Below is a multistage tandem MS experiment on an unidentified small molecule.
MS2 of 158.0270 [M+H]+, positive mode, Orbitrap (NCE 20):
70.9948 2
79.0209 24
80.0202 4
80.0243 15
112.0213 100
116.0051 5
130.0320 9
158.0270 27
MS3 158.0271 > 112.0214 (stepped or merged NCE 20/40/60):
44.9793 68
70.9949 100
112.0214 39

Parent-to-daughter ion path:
C6H8NO2S+ -(CH2O2)-> C5H6NS+
Give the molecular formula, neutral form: C6H7NO2S
SMILES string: C(=O)(O)Cc1csc(C)n1
